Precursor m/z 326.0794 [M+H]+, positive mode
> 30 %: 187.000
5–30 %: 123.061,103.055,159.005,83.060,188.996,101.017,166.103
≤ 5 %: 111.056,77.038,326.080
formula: C14H16FN3OS2
fragments: 187.000 C6H7N2OS2+; 159.005 C5H7N2S2+; 123.061 C8H8F+; 103.055 C8H7+; 101.017 C3H5N2S+
smiles: Cc1nnc(SC(C)C(=O)NCCc2ccc(F)cc2)s1
name: N-[2-(4-fluorophenyl)ethyl]-2-[(5-methyl-1,3,4-thiadiazol-2-yl)sulfanyl]propanamide
instrument: Bruker timsTOF Pro 2
collision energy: stepped 20/40/60 eV
ccs: 165.3
